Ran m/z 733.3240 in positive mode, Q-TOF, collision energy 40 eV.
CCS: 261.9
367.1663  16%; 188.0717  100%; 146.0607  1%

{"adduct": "[2M+H]+", "formula": "C21H22N2O4", "smiles": "c12ccc(C(=O)N(CCc3ccccc3)CC(=O)O)cc1CCN2C(C)=O"}
